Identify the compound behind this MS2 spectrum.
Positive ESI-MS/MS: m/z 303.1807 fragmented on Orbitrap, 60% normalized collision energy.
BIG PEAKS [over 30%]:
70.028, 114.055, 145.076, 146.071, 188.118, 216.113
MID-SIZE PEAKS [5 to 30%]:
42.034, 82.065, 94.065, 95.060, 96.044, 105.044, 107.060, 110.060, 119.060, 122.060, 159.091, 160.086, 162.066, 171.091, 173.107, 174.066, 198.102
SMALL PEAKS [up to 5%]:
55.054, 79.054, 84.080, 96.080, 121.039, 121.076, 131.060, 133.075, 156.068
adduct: [M+H]+
formula: C16H22N4O2
smiles: C12CCN(C(=O)N3CCOCC3)C1CN(c1ccccn1)C2
